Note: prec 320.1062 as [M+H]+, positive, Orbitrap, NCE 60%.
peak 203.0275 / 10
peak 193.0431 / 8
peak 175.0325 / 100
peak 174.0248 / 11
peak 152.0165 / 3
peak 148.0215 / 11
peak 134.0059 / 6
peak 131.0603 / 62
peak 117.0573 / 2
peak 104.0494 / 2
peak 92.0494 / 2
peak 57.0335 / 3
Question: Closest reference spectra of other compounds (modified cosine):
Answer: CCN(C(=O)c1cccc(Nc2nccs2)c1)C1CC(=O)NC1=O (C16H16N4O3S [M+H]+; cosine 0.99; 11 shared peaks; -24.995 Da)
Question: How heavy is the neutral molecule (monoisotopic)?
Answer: 319.0991
Question: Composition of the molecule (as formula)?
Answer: C15H17N3O3S
Question: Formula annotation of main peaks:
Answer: 203.0275 C10H7N2OS+; 175.0325 C9H7N2S+; 174.0248 C9H6N2S+; 131.0603 C8H7N2+
Question: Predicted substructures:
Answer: amide; aniline nitrogen; benzene ring; thiazole
Question: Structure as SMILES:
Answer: O=C(NCC1COCCO1)c1cccc(Nc2nccs2)c1
